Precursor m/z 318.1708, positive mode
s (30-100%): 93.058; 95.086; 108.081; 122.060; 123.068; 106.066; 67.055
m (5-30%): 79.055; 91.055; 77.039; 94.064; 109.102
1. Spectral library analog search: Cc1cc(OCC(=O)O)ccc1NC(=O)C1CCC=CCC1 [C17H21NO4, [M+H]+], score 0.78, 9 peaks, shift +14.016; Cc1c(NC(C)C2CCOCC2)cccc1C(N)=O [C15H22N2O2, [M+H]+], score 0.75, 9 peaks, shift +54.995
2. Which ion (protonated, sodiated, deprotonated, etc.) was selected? [M+H]+
3. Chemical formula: C18H23NO4
4. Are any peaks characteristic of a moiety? 77.039 = phenyl
5. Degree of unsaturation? 8
6. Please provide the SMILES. Cc1cc(OCC(=O)O)ccc1NC(=O)CC1CC2CCC1C2
7. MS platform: Bruker timsTOF Pro 2
8. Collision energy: 60 eV
9. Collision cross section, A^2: 183.9
